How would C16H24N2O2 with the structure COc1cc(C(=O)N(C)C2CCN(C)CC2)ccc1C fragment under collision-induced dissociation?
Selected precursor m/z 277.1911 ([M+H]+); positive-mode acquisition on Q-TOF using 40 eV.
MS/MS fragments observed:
minor [up to 5%]	70.0668 [C4H8N+] 93.0708 [C7H9+] 106.0424 [C7H6O+]
intermediate [5 to 30%]	77.0400 [C6H5+]
dominant [over 30%]	91.0555 [C7H7+] 98.0978 [C6H12N+] 121.0658 [C8H9O+] 149.0608 [C9H9O2+]
